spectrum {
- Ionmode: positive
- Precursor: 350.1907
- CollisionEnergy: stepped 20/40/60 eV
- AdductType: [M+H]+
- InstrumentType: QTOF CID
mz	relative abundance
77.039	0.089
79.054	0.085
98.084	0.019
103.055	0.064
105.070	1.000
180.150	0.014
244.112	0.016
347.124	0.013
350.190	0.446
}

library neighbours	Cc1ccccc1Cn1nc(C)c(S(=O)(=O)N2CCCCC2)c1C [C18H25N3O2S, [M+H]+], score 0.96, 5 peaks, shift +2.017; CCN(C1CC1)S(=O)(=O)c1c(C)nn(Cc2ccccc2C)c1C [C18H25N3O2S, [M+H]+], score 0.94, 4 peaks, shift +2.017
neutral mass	349.1824
formula	C18H27N3O2S
fragments	105.070 C8H9+; 79.054 C6H7+; 77.039 C6H5+
smiles	Cc1ccccc1CN1CCCN(S(=O)(=O)CCCCC#N)CC1
